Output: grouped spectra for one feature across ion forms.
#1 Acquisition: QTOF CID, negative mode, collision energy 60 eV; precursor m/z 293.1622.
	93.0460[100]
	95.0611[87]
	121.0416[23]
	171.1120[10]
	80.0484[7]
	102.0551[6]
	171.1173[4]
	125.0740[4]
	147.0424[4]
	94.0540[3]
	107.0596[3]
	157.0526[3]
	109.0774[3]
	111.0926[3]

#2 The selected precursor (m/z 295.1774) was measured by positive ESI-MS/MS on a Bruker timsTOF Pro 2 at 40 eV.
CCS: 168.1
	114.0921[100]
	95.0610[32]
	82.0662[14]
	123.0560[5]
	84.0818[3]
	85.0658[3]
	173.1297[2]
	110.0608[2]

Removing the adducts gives 294.1695 from 293.1622 as [M-H]-, 294.1701 from 295.1774 as [M+H]+.
{"formula": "C14H22N4O3", "fragments": "from the [M-H]- precursor, 125.0740 C6H9N2O-, 121.0416 C6H5N2O-, 102.0551 C4H8NO2-, 95.0611 C5H7N2-, 93.0460 C5H5N2-", "smiles": "C1(COC)(C(=O)NC)CCCN1C(=O)Cc1cc(C)[nH]n1"}
